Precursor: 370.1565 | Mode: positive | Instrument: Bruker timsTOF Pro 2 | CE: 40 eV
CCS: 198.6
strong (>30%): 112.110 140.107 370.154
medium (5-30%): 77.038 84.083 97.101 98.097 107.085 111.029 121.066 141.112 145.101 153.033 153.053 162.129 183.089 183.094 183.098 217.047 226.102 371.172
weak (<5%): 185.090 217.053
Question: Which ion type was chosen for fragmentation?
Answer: [M+Na]+
Question: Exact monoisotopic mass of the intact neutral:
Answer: 347.1667
Question: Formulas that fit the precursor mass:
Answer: C26H21N (-0.3 ppm), C18H25N3O2S (+1.5 ppm), C17H30ClNO2S (-3.7 ppm); 51 CHNOPSFCl formulas within 10 ppm
Question: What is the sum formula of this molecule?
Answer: C18H25N3O2S
Question: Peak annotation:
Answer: 185.090 C11H14NaO+, 140.107 C8H14NO+, 112.110 C7H14N+, 107.085 C8H11+, 98.097 C6H12N+, 97.101 C7H13+
Question: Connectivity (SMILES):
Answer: CCC(NC(=O)CCc1nnc(-c2ccsc2)o1)C1CCCCC1
